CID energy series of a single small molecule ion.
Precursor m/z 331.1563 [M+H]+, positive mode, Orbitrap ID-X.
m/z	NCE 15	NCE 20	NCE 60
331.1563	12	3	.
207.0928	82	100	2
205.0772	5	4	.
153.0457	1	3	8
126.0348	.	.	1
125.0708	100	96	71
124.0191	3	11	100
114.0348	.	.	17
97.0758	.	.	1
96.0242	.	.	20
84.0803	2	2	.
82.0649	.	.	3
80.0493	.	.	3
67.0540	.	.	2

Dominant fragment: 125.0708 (C6H9N2O+) at low energy, 124.0191 (C6H3FNO+) at high energy.
{"formula": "C17H19FN4O2", "smiles": "c1(F)cncc(C(=O)N2CCC(Oc3ncc(CC)cn3)CC2)c1"}
